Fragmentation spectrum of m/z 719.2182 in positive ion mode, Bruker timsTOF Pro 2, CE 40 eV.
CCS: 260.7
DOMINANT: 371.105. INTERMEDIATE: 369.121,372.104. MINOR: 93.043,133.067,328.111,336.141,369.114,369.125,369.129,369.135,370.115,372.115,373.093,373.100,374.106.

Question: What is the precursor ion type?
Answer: [2M+Na]+
Question: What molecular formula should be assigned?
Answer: C17H20N2O4S
Question: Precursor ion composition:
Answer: C34H40N4NaO8S2+
Question: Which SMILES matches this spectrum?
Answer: CN(CC(=O)NCc1ccc(Oc2ccccc2)cc1)S(C)(=O)=O
Question: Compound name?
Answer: 2-(N-methylmethanesulfonamido)-N-[(4-phenoxyphenyl)methyl]acetamide
